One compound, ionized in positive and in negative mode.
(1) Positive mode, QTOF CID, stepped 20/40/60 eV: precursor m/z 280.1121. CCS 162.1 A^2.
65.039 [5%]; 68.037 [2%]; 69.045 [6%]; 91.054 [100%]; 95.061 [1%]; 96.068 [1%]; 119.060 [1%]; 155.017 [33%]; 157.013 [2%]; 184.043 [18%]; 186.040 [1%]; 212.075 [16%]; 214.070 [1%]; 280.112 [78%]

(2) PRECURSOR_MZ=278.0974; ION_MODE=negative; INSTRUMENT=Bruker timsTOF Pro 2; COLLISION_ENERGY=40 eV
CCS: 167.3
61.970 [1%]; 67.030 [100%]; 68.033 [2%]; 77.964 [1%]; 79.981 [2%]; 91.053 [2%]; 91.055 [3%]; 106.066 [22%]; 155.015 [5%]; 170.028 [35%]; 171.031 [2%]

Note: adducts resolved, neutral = 279.1048 from 280.1121 as [M+H]+, 279.1047 from 278.0974 as [M-H]-.
Give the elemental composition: C13H17N3O2S. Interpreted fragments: from the [M+H]+ precursor, 212.075 C10H14NO2S+, 184.043 C8H10NO2S+, 155.017 C7H7O2S+, 91.054 C7H7+, 69.045 C3H5N2+. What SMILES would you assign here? Cc1ccc(S(=O)(=O)NCCCn2ccnc2)cc1.
